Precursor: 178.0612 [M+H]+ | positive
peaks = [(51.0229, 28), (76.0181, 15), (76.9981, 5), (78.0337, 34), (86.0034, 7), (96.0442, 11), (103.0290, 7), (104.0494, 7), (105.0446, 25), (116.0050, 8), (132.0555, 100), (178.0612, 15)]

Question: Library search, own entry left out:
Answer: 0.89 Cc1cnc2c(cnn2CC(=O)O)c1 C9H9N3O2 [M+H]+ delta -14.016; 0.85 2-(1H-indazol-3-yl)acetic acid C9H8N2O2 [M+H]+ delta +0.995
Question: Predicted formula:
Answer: C8H7N3O2
Question: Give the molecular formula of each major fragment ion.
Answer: 132.0555 C7H6N3+; 103.0290 C6H3N2+
Question: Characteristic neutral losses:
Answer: CH2O2 (formic acid (or H2O + CO)) to 132.0555
Question: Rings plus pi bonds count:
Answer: 7
Question: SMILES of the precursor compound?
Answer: O=C(O)Cn1ncc2cccnc21
Question: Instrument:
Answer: Orbitrap ID-X, MSn scans merged into one pseudo-MS2
Question: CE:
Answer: stepped or merged NCE 20/30/40/60
